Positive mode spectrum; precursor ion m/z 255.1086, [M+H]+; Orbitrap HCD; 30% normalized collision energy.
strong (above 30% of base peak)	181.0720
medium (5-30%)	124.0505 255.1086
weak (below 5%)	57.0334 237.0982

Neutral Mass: 254.1015
Precursor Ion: C10H15N4O4+
Fragments: 181.0720 C7H9N4O2+
Neutral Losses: C3H6O2 (C3H6O2 (methyl acetate or propionic acid)) to 181.0720
Formula: C10H14N4O4
Rdbe: 6
Class: Organoheterocyclic compounds > Imidazopyrimidines > Purines and purine derivatives
Np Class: Alkaloids > Pseudoalkaloids
Groups: alcohol; imidazole; pyrimidine
Smiles: Cn1c(=O)c2c(ncn2CC(O)CO)n(C)c1=O
Name: dyphylline
